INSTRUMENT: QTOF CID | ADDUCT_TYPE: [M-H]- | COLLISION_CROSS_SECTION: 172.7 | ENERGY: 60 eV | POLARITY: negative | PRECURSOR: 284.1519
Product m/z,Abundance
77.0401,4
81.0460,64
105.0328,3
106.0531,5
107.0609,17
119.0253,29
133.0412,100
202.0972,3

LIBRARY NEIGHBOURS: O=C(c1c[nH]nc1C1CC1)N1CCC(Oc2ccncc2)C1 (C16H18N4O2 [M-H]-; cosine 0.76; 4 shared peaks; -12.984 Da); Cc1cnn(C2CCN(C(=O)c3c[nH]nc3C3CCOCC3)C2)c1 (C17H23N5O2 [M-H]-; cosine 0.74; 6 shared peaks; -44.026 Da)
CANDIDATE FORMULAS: C15H19N5O (+0.8 ppm), C14H23NO5 (+5.4 ppm), C8H24N5O4P (+9.1 ppm), C11H25ClFN3O2 (-9.7 ppm); 15 CHNOPSFCl formulas within 10 ppm
FORMULA: C15H19N5O
PRECURSOR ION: C15H18N5O-
SMILES: Cc1cnn(C2CCN(C(=O)c3c[nH]nc3C3CC3)C2)c1
